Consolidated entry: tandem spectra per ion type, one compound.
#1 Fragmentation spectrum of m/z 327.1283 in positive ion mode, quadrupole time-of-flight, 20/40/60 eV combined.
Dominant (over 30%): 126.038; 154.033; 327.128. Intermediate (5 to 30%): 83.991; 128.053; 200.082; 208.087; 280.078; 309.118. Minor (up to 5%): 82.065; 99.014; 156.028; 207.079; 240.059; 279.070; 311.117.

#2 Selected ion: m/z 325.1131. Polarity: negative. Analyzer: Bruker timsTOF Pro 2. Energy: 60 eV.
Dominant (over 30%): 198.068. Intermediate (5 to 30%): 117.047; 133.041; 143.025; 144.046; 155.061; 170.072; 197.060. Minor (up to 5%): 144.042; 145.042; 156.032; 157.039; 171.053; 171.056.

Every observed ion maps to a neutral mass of 326.1210 from 327.1283 as [M+H]+; 326.1204 from 325.1131 as [M-H]-.
What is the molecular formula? C17H18N4OS. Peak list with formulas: from the [M-H]- precursor, 198.068 C11H8N3O-, 170.072 C10H8N3-, 155.061 C10H7N2-. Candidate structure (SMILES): CCCc1ncc(C(=O)Nc2ccccc2-c2nc(C)c[nH]2)s1.
